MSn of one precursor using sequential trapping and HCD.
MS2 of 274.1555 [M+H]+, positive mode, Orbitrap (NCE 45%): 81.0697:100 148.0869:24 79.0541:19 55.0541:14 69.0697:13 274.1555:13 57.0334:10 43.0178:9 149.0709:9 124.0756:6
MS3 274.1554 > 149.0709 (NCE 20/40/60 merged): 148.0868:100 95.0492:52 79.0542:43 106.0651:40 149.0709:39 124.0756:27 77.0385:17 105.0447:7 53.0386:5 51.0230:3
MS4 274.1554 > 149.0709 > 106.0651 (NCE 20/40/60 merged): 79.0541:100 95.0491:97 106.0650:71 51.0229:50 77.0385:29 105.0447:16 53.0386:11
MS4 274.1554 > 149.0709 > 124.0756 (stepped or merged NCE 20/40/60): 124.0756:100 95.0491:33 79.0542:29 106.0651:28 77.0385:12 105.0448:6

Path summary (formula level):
C15H20N3O2+ -(C7H11NO)-> C8H9N2O+ -(CHNO)-> C7H8N+
1. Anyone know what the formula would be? C15H19N3O2
2. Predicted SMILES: Cc1cc(C)nc(-c2noc(C3CCCOCC3)n2)c1
